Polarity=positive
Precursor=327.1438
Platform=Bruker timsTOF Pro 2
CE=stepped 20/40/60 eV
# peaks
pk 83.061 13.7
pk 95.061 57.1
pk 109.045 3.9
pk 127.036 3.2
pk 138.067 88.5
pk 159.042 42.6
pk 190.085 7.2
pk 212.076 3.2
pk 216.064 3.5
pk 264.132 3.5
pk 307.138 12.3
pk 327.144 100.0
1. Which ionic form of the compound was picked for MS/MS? [M+H]+
2. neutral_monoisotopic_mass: 326.1354
3. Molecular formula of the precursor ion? C15H18F3N4O+
4. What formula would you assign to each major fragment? 307.138 C15H17F2N4O+; 216.064 C10H9F3NO+; 190.085 C9H11F3N+; 159.042 C8H6F3+; 138.067 C6H8N3O+; 109.045 C7H6F+; 95.061 C5H7N2+; 83.061 C4H7N2+
5. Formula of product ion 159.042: C8H6F3+
6. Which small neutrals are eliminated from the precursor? FH (hydrogen fluoride) to 307.138
7. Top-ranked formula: C15H17F3N4O
8. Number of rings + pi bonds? 8
9. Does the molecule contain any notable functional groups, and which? urea, benzene ring, pyrazole, trifluoromethyl
10. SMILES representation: N(Cc1ccnn1C)C(=O)N(C)Cc1ccc(C(F)(F)F)cc1
